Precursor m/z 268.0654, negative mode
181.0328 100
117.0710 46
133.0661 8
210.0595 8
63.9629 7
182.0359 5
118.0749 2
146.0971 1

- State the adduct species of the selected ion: [M-H]-
- Which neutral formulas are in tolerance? C12H13ClFN3O (-1.6 ppm), C12H15NO4S (+1.8 ppm), C7H16ClN5O2S (+5.0 ppm), C8H8F5N5 (+10.0 ppm); 23 CHNOPSFCl formulas within 10 ppm
- What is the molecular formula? C12H15NO4S
- Structural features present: carboxylic acid; sulfonamide; benzene ring
- Assigned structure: C1Cc2ccc(S(=O)(=O)N(C)CC(=O)O)cc2C1
- MS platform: Bruker timsTOF Pro 2
- Which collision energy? 40 eV
- CCS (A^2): 163.5
